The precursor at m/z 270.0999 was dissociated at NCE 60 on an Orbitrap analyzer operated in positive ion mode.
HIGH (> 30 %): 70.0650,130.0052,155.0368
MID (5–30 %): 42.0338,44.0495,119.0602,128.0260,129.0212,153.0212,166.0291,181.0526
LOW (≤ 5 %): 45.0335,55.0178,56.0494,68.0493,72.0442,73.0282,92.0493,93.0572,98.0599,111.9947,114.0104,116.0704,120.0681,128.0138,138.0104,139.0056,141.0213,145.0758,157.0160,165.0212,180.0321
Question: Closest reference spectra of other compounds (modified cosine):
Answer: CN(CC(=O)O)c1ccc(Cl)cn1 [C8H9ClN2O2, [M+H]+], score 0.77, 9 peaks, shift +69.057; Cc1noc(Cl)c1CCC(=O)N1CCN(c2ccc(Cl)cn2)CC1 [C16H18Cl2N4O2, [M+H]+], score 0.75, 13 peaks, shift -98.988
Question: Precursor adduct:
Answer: [M+H]+
Question: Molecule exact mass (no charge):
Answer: 269.0931
Question: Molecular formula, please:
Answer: C12H16ClN3O2
Question: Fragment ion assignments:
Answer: 181.0526 C9H10ClN2+, 155.0368 C7H8ClN2+, 70.0650 C4H8N+
Question: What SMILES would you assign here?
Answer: CC(C(=O)O)N1CCN(c2ccc(Cl)cn2)CC1
